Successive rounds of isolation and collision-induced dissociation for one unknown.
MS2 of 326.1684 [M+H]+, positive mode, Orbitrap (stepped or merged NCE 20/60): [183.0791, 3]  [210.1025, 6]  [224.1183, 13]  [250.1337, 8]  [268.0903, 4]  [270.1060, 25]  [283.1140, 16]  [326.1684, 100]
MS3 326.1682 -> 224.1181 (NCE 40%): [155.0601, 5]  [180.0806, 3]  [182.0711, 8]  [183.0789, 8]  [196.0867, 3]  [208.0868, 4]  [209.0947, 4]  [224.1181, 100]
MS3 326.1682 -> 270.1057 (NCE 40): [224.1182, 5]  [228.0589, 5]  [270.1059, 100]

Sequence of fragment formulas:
C19H24N3S+ -(C4H8)-> C15H16N3S+
formula: C19H23N3S
smiles: CCCCc1ccc(-c2c(C#N)c(N)nc3c2CCCCC3)s1
